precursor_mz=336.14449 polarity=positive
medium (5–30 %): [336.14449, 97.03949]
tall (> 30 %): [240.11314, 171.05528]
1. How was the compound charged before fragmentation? [M+H]+
2. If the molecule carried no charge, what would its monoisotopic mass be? 335.1382
3. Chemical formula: C18H17N5O2
4. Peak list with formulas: 240.11314 C14H14N3O+, 171.05528 C10H7N2O+, 97.03949 C4H5N2O+
5. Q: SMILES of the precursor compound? c1ccn(-c2cccc(C(=O)N3CCC(Oc4ncccn4)C3)c2)n1
6. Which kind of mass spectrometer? Orbitrap ID-X
7. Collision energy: NCE 20%
